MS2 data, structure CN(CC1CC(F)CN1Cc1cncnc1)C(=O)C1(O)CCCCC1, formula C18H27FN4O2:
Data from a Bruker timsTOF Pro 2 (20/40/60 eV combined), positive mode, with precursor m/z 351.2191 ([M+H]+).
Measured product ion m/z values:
m/z:79.0545; abundance:5; id:C6H7+ / m/z:81.0700; abundance:18; id:C6H9+ / m/z:93.0450; abundance:40; id:C5H5N2+ / m/z:95.0607; abundance:8; id:C5H7N2+ / m/z:99.0807; abundance:9; id:C6H11O+ / m/z:109.0650; abundance:8; id:C7H9O+ / m/z:131.0981; abundance:12; id:C6H12FN2+ / m/z:194.1093; abundance:100; id:C10H13FN3+ / m/z:225.1515; abundance:18; id:C11H18FN4+ / m/z:253.1463; abundance:6; id:C12H18FN4O+ / m/z:333.2092; abundance:8; id:C18H26FN4O+ / m/z:351.2197; abundance:95; id:C18H28FN4O2+
